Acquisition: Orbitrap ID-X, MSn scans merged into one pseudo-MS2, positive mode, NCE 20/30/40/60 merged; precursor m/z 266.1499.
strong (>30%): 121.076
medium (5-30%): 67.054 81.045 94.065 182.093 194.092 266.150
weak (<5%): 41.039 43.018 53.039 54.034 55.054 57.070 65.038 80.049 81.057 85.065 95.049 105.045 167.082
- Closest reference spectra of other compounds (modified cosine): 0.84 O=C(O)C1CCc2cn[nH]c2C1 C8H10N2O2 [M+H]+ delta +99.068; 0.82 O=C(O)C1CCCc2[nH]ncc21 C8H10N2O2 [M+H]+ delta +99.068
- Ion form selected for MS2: [M+H]+
- Empirical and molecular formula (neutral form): C13H19N3O3
- What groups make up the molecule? amide, pyrazole
- SMILES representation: O=C(NOC1CCOCC1)C1CCCc2ccnn21
